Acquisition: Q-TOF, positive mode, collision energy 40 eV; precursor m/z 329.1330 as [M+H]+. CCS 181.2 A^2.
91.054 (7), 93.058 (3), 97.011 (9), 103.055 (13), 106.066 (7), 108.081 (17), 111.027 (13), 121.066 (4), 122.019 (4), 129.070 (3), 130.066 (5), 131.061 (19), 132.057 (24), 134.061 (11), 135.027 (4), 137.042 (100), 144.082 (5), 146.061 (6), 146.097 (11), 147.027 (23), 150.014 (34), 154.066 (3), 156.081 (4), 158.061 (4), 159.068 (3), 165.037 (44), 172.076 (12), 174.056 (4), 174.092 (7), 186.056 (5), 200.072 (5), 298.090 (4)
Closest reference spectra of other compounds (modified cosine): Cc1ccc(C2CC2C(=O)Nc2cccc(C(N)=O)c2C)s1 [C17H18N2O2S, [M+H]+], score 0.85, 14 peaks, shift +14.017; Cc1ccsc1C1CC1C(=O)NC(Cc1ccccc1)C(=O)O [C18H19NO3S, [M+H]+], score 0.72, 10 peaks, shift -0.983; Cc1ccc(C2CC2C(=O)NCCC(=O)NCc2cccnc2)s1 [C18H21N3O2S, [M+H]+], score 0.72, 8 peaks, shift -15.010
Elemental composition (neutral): C18H20N2O2S
Which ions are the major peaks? 165.037 C9H9OS+, 150.014 C8H6OS+, 147.027 C9H7S+, 137.042 C8H9S+, 132.057 C9H8O+
Q: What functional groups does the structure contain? amide, benzene ring, thiophene
Annotated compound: N,2-dimethyl-3-[2-(5-methylthiophen-2-yl)cyclopropaneamido]benzamide
Propose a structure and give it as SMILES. CNC(=O)c1cccc(NC(=O)C2CC2c2ccc(C)s2)c1C
